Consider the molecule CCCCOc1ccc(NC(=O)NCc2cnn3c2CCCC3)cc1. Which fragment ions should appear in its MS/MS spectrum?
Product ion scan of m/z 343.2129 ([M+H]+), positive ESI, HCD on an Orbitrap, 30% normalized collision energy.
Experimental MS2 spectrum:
strong (>30%): 123.0914 [C7H11N2+] 135.0915 [C8H11N2+]
medium (5-30%): 178.0975 [C9H12N3O+] 208.1445 343.2126 [C19H27N4O2+]
weak (<5%): 287.1510 [C15H19N4O2+]
